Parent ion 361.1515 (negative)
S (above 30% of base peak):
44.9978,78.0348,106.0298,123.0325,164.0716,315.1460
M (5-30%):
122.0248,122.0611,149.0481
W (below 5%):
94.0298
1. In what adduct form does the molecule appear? [M+HCOO]-
2. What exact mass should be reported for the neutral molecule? 316.1535
3. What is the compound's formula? C16H20N4O3
4. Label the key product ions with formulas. 315.1460 C16H19N4O3-; 164.0716 C9H10NO2-; 123.0325 C6H5NO2-; 106.0298 C6H4NO-; 78.0348 C5H4N-
5. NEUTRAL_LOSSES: CH2O2 (formic acid from the adduct) to 315.1460
6. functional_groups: urea, benzene ring, pyrazole
7. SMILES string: CCc1nn(C)cc1NC(=O)Nc1ccc2c(c1)OC(C)(C)O2
8. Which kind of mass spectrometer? Orbitrap ID-X, MSn scans merged into one pseudo-MS2
9. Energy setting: stepped or merged NCE 15/20/40/60
